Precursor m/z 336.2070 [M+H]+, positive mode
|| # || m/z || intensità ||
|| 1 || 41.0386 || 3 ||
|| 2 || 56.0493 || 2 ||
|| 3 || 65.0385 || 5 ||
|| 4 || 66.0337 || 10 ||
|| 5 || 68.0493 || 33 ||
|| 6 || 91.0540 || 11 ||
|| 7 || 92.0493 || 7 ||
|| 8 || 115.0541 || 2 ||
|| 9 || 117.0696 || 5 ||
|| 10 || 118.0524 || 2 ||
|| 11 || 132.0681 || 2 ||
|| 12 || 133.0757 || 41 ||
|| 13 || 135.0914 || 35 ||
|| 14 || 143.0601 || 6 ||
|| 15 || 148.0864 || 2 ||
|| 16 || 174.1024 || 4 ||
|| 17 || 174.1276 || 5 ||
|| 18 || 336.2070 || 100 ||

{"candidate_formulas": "C21H25N3O (-0.1 ppm), C8H24F3N9O2 (-2.3 ppm), C18H26FN3O2 (-3.5 ppm); 9 CHNOPSFCl formulas within 5 ppm", "formula": "C21H25N3O", "precursor_ion": "C21H26N3O+", "fragments": "174.1276 C12H16N+; 143.0601 C9H7N2+; 135.0914 C8H11N2+; 133.0757 C8H9N2+; 92.0493 C6H6N+; 91.0540 C7H7+; 68.0493 C4H6N+; 66.0337 C4H4N+", "diagnostic_ions": "91.0540 = benzyl/tropylium", "smiles": "Cc1cc(C(=O)N2CCC(Cc3ccccc3)CC2)nc(C2CC2)n1", "instrument": "Orbitrap ID-X, MSn scans merged into one pseudo-MS2", "collision_energy": "stepped or merged NCE 20/40/45/60"}
